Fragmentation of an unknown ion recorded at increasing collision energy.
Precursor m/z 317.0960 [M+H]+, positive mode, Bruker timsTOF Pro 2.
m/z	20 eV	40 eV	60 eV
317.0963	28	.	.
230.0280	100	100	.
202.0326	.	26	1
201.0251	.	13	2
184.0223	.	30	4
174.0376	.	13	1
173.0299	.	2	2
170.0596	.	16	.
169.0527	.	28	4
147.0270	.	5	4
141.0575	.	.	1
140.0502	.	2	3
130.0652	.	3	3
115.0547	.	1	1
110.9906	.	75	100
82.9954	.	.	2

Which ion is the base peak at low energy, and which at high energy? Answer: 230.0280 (C12H8NO2S+) and 110.9906 (C5H3OS+), respectively.
{"fragments": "230.0280 C12H8NO2S+; 202.0326 C11H8NOS+; 201.0251 C11H7NOS+; 184.0223 C11H6NS+; 174.0376 C10H8NS+; 170.0596 C11H8NO+; 169.0527 C11H7NO+; 110.9906 C5H3OS+", "formula": "C16H16N2O3S", "smiles": "c1ccc(C(=O)Nc2cccc(C(=O)N3CCOCC3)c2)s1", "name": "N-[3-(morpholine-4-carbonyl)phenyl]thiophene-2-carboxamide"}
